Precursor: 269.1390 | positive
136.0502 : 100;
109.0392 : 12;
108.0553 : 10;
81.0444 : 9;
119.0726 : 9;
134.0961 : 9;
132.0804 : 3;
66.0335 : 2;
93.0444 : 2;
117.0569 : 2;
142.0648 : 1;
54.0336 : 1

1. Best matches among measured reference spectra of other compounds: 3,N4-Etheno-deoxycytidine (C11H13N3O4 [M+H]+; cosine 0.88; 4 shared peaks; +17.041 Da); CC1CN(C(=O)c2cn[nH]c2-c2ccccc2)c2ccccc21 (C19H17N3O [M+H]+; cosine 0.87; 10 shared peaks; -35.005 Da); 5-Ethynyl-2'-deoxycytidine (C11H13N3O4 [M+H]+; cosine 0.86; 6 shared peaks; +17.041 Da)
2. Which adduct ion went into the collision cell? [M+H]+
3. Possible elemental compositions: C15H24S2 (-0.8 ppm), C15H16N4O (-2.6 ppm), C8H13FN10 (+3.2 ppm), C12H22F2O2S (+3.2 ppm); 9 CHNOPSFCl formulas within 5 ppm
4. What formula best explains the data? C15H16N4O
5. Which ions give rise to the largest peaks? 136.0502 C6H6N3O+, 134.0961 C9H12N+, 132.0804 C9H10N+, 119.0726 C8H9N+, 108.0553 C5H6N3+, 81.0444 C4H5N2+
6. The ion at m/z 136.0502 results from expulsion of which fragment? C9H11N
7. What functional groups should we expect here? urea; benzene ring; pyrimidine
8. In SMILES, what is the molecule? Cc1ccc2c(c1)CCN2C(=O)Nc1cnc(C)nc1
9. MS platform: Orbitrap ID-X
10. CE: 60% (normalized)
